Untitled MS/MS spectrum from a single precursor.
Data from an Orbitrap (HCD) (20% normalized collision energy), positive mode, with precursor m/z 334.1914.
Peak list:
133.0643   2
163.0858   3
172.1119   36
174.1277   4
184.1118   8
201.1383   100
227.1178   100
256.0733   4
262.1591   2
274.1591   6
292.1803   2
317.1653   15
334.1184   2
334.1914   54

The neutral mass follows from [M+H]+ as 334.1914 - 1.0073 = 333.1841 Da.
Tolerance 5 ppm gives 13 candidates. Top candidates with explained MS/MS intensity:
C21H23N3O 0.0 ppm, 99%
C11H21F2N9O +1.2 ppm, 99%
C8H22F3N9O2 -2.2 ppm, 99%
C18H24FN3O2 -3.4 ppm, 98%
C9H26F2N7O2P -3.7 ppm, 96%
Tied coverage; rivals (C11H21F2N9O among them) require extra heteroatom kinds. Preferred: C21H23N3O, 0.0 ppm, RDBE 12.
Assign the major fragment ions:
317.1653 C21H21N2O+, loss of ammonia (H3N)
227.1178 C14H15N2O+, loss of C7H9N
201.1383 C13H17N2+, loss of C8H7NO
184.1118 C13H14N+, loss of C8H10N2O
172.1119 C12H14N+, loss of C9H10N2O
The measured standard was N-benzyl-1-ethyl-1,3,4,6-tetrahydro-5H-azepino[5,4,3-cd]indole-5-carboxamide (C21H23N3O), SMILES CCn1cc2c3c(cccc31)CN(C(=O)NCc1ccccc1)CC2.
